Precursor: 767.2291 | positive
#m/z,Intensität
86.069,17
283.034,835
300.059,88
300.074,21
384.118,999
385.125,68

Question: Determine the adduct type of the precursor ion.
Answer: [2M+H]+
Question: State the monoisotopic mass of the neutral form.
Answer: 383.1093
Question: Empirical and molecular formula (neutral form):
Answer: C17H16F3N3O4
Question: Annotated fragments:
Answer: 300.059 C12H9F3N3O3+
Question: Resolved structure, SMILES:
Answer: N(C(=O)c1ccc(-n2ncc(C(=O)O)c2C(F)(F)F)cc1)C1CCOCC1
Question: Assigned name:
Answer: 1-{4-[(oxan-4-yl)carbamoyl]phenyl}-5-(trifluoromethyl)-1H-pyrazole-4-carboxylic acid
Question: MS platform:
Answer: Bruker timsTOF Pro 2
Question: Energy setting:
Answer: stepped 20/40/60 eV
Question: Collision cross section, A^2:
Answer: 275.6
